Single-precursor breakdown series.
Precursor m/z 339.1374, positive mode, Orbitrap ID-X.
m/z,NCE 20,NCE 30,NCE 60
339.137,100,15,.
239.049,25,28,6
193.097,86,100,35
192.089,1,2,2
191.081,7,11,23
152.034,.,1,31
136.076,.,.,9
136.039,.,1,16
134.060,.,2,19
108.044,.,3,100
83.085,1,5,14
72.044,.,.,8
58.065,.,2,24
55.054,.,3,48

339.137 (C16H23N2O4S+) dominates at low energy and 108.044 (C6H6NO+) at high energy.
{"adduct": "[M+H]+", "formula": "C16H22N2O4S", "smiles": "CN1CCOc2ccc(NS(=O)(=O)C3CCCCC3)cc2C1=O"}
